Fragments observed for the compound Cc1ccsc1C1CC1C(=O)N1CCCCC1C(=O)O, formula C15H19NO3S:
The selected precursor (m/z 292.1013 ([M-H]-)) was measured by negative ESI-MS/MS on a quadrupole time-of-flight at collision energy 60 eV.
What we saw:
strong (>30%): 97.0120 163.0229
medium (5-30%): 70.9963 96.0034 120.0027 121.0105 128.0705 135.0271
weak (<5%): 109.0111 117.0323 161.0053 161.0276
CCS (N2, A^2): 169.9
